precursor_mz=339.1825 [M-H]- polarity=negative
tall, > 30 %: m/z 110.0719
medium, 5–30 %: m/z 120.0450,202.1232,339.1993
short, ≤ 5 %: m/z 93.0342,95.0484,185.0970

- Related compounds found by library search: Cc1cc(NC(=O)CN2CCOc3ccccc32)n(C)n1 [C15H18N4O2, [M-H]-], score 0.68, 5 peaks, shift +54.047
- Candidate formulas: C19H24N4O2 (-0.4 ppm), C11H26ClFN8O (-1.3 ppm), C13H30Cl2N6 (-3.3 ppm); 18 CHNOPSFCl formulas within 5 ppm
- Formula: C19H24N4O2
- Assign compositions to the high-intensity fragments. 202.1232 C13H16NO-; 120.0450 C7H6NO-; 110.0719 C5H8N3-
- Degree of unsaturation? 10
- What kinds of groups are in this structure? urea, benzene ring, pyrazole
- Structure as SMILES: C1CCC2(C1)CC(NC(=O)Nc1cc(C)nn1C)c1ccccc1O2
- Which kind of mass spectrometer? Orbitrap ID-X
- Energy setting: NCE 30
